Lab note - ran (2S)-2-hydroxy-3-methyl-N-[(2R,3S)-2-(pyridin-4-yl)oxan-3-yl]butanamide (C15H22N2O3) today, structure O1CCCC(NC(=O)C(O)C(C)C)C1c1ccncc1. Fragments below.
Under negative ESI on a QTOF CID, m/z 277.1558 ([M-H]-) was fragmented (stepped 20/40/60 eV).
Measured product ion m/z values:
strong (>30%): 116.0713 [C5H10NO2-] 277.1562 [C15H21N2O3-]
medium (5-30%): 78.0354 [C5H4N-] 177.1032 [C10H13N2O-]
weak (<5%): 71.0510 [C4H7O-] 92.0506 [C6H6N-] 98.0615 [C5H8NO-] 107.0380 [C6H5NO-] 108.0460 [C6H6NO-]
CCS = 166.2
